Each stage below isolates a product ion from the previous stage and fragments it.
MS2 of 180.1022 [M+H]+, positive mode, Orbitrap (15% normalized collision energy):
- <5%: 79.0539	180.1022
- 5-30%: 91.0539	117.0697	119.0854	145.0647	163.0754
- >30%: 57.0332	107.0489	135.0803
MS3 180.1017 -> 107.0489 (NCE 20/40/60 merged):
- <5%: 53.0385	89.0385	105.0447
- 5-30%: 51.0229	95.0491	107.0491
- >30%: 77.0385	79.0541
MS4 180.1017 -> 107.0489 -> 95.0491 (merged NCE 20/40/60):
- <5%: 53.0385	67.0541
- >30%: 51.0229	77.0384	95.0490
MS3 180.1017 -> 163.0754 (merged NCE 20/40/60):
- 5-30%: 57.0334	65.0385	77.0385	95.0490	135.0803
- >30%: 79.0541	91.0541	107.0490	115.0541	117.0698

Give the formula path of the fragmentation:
C10H14NO2+ -(C3H7NO)-> C7H7O+ -(C)-> C6H7O+
C10H14NO2+ -(H3N)-> C10H11O2+
Formula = C10H13NO2
Smiles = CCC(N)(C(=O)O)c1ccccc1
Name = 2-amino-2-phenylbutanoic acid
